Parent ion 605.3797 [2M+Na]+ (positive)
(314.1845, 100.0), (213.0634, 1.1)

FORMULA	C16H25N3O2
PRECURSOR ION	C32H50N6NaO4+
SMILES	CCC(CC)CNC(=O)NCCc1cccc(C(N)=O)c1
INSTRUMENT	Bruker timsTOF Pro 2
COLLISION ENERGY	40 eV
CCS	240.1
